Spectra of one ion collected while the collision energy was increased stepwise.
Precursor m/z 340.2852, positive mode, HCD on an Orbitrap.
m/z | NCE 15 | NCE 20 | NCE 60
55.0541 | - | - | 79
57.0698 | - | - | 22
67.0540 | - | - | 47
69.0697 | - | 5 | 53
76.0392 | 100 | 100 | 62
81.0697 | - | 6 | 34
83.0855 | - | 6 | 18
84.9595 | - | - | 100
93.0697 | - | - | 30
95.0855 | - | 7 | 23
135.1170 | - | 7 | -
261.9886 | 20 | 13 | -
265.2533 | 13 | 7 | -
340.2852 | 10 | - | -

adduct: [M+H]+
fragments: 265.2533 C18H33O+; 95.0855 C7H11+; 93.0697 C7H9+; 83.0855 C6H11+; 81.0697 C6H9+; 76.0392 C2H6NO2+; 69.0697 C5H9+; 67.0540 C5H7+
formula: C20H37NO3
name: N-oleoylglycine
smiles: CCCCCCCCC=CCCCCCCCC(=O)NCC(=O)O
